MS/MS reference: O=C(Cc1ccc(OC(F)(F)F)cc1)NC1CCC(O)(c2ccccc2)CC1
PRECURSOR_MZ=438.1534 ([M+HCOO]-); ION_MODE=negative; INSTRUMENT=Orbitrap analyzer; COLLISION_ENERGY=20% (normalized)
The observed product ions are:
mz,intensity,formula
44.9977,999,
216.1016,76,C11H13F3N-
392.1477,177,C21H21F3NO3-
